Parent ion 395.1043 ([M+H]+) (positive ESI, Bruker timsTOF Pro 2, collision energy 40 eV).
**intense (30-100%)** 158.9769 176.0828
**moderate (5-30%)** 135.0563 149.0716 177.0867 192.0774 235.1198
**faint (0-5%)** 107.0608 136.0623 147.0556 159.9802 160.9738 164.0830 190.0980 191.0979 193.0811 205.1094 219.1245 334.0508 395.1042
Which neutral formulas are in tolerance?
C18H20Cl2N4O2 (+1.8 ppm), C16H16ClFN6O3 (+3.5 ppm), C13H26Cl2FN2O4P (-5.3 ppm), C24H17ClF2O (+8.7 ppm); 194 CHNOPSFCl formulas within 10 ppm
Candidate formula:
C18H20Cl2N4O2
State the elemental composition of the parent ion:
C18H21Cl2N4O2+
MS2 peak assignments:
235.1198 C11H15N4O2+; 158.9769 C7H5Cl2+; 149.0716 C8H9N2O+
What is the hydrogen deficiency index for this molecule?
10
Annotation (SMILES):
Cc1oc2nc(CN(CCO)Cc3ccc(Cl)c(Cl)c3)nc(N)c2c1C
Proper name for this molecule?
2-[({4-amino-5,6-dimethylfuro[2,3-d]pyrimidin-2-yl}methyl)[(3,4-dichlorophenyl)methyl]amino]ethan-1-ol
